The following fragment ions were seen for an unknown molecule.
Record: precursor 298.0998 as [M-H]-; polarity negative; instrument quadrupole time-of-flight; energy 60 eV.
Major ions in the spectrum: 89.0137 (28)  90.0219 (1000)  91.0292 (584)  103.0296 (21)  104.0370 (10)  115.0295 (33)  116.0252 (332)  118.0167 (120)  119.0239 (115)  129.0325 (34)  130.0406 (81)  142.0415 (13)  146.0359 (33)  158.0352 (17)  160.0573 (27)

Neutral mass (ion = [M-H]-): 298.0998 + 1.0073 = 299.1071 Da.
34 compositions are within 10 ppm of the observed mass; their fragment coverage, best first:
C16H14FN3O2 +0.2 ppm, 100%
C11H15ClFN7 +3.1 ppm, 100%
C13H15F2N3O3 -3.6 ppm, 100%
C14H13F4N3 +8.4 ppm, 100%
C12H10FN9 +9.2 ppm, 100%
Same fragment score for C16H14FN3O2 and C14H13F4N3; reported formula C16H14FN3O2 (error +0.2 ppm, RDBE 11).
Main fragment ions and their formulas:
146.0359 C7H4N3O-, loss of C9H9FO
130.0406 C7H4N3-, loss of C9H9FO2
119.0239 C6H3N2O-, loss of C10H10FNO
118.0167 C6H2N2O-, loss of C10H11FNO
116.0252 C6H2N3-, loss of C10H11FO2
91.0292 C5H3N2-, loss of C11H10FNO2
90.0219 C5H2N2-, loss of C11H11FNO2
Cleavage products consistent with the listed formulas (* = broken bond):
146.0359 *CN(*)C(=O)c1c[nH]c(C#N)c1
119.0239 *C(=O)c1c[nH]c(C#N)c1
118.0167 *C(=O)c1c[nH]c(C#N)c1
91.0292 *c1c[nH]c(C#N)c1
Everything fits 4-[2-(4-fluorophenyl)-4-hydroxypyrrolidine-1-carbonyl]-1H-pyrrole-2-carbonitrile, C16H14FN3O2, SMILES c1cc(C2CC(O)CN2C(=O)c2c[nH]c(C#N)c2)ccc1F.
